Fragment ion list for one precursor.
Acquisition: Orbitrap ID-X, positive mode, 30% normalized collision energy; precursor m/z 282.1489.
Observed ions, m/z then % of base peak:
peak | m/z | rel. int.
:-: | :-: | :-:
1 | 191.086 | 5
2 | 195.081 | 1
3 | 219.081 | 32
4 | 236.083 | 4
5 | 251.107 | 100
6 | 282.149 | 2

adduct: [M+H]+
formula: C18H19NO2
class: Alkaloids and derivatives / Aporphines
groups: phenol, methoxy, tertiary amine, benzene ring
smiles: COc1cc2c3c(c1O)-c1ccccc1CC3N(C)CC2
name: (-)-Lirinidine
